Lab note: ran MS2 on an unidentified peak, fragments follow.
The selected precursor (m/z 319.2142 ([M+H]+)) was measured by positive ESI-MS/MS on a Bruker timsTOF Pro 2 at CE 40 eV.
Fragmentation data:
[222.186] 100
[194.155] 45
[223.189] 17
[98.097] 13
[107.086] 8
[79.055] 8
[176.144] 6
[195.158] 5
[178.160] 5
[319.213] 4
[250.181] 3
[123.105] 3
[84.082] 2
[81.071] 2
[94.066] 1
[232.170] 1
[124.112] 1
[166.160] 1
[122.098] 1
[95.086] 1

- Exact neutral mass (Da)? 318.2056
- What's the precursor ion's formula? C17H27N4O2+
- Interpreted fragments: 222.186 C14H24NO+, 194.155 C12H20NO+, 98.097 C6H12N+
- Fragment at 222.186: C14H24NO+
- what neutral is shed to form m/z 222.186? C3H3N3O
- Candidate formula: C17H26N4O2
- Index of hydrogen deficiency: 7
- Can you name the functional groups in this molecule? amide, morpholine
- Which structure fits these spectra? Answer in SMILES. CC(C(=O)N1CC(C)(C)OC2(CC3CCC2C3)C1)n1cncn1
